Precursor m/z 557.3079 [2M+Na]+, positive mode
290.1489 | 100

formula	C13H21N3O3
rdbe	5
instrument	Bruker timsTOF Pro 2
collision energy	20 eV
ccs	231.2
